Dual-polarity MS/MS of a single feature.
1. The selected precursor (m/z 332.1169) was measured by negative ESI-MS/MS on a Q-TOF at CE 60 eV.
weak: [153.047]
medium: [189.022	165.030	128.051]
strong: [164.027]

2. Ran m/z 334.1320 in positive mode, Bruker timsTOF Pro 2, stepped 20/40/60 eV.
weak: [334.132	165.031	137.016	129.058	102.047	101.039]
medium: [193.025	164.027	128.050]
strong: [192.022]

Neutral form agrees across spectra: 333.1242 from 332.1169 as [M-H]-, 333.1247 from 334.1320 as [M+H]+.
Chemical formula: C17H20ClN3O2
Which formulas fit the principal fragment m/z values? from the [M+H]+ precursor, 192.022 C10H7ClNO+, 164.027 C9H7ClN+, 129.058 C9H7N+, 128.050 C9H6N+
SMILES: Cc1[nH]c2ccc(Cl)cc2c1C(=O)NC1CCC(=O)NC1(C)C
What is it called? 5-chloro-N-(2,2-dimethyl-6-oxopiperidin-3-yl)-2-methyl-1H-indole-3-carboxamide
